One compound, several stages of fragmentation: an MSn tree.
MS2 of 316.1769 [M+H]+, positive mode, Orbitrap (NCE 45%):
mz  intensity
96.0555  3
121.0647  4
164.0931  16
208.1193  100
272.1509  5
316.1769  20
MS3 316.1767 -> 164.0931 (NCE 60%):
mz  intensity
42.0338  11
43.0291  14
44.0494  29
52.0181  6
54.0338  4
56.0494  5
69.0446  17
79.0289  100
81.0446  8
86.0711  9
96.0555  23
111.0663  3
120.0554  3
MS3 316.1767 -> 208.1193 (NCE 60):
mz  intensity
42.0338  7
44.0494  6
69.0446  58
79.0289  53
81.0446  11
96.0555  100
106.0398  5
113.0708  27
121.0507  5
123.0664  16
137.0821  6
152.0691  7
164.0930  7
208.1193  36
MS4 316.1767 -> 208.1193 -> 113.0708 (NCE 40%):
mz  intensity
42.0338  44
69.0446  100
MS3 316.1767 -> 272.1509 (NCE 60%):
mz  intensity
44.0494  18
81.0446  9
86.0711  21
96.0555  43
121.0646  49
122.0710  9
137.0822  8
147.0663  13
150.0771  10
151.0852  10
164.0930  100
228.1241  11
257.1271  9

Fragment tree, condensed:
C16H22N5O2+ -(C9H12O2)-> C7H10N5+
C16H22N5O2+ -(C7H8O)-> C9H14N5O+
C16H22N5O2+ -(C2H4O)-> C14H18N5O+
1. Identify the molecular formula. C16H21N5O2
2. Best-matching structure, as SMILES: COc1ccc(Cc2c(N)nc(N3CCOCC3)nc2N)cc1
